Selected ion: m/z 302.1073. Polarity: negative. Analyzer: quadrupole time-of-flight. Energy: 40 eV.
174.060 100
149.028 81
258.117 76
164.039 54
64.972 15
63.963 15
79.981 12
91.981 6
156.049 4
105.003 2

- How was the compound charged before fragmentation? [M-H]-
- Formula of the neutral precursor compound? C13H21NO5S
- Major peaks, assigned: 258.117 C12H20NO3S-; 174.060 C7H12NO2S-; 164.039 C5H10NO3S-; 149.028 C5H9O3S-; 64.972 HO2S-
- Structure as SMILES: COCC1(S(=O)(=O)N2CCC3(C(=O)O)CCCC23)CC1
